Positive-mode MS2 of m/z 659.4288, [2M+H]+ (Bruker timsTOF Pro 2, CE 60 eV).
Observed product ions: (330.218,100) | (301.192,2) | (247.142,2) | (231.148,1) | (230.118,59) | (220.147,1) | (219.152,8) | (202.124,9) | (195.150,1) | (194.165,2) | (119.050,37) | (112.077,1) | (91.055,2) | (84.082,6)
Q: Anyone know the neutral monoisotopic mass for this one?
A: 329.2103
Q: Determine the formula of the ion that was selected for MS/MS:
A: C38H55N6O4+
Q: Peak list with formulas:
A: 330.218 C19H28N3O2+, 230.118 C14H16NO2+, 202.124 C13H16NO+, 119.050 C8H7O+, 84.082 C5H10N+
Q: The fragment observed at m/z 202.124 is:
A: C13H16NO+
Q: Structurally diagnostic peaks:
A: 84.082 = tetrahydropyridinium (piperidine type)
Q: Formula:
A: C19H27N3O2
Q: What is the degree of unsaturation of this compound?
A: 8
Q: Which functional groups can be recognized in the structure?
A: amide; primary amine; benzene ring; piperidine
Q: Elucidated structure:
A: C1CCC(C(=O)N2CCCC(N)C2)CN1C(=O)c1ccc(C)cc1
Q: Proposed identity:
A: (3R)-1-[1-(4-methylbenzoyl)piperidine-3-carbonyl]piperidin-3-amine
